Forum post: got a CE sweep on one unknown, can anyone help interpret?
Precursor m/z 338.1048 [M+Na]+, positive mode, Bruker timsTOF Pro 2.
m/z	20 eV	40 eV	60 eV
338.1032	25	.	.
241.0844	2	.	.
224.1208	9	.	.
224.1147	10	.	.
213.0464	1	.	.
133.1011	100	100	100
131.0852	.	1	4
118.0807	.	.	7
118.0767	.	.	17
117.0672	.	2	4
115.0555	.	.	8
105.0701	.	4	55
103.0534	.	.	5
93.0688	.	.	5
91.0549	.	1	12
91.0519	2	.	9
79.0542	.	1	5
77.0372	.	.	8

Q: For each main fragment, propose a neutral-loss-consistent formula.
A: 133.1011 C10H13+; 118.0767 C9H10+; 105.0701 C8H9+; 91.0549 C7H7+
Q: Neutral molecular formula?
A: C15H17N5OS
Q: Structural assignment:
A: Cc1cc(C)c(CSc2nnc(Cn3cncn3)o2)c(C)c1
Q: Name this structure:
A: 2-[(1H-1,2,4-triazol-1-yl)methyl]-5-{[(2,4,6-trimethylphenyl)methyl]sulfanyl}-1,3,4-oxadiazole
